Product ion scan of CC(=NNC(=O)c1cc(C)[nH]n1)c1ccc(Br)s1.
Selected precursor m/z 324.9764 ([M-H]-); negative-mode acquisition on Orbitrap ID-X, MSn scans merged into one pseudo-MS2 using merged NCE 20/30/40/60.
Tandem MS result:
peak_mz = [78.9184,80.9803,81.9756,109.0117,137.0178,159.0023,160.9062,173.0178,185.0833,188.0300,189.0379,190.0331,201.0128,202.0204,245.0497,324.9758];
RelativeIntensity = [421,62,71,69,422,176,83,79,387,70,1000,209,219,771,378,174];
label = ["Br-","C4HS-","","C6H5S-","C6H5N2S-","","C4H2BrS-","","","","","","","","C11H9N4OS-","C11H10BrN4OS-"]
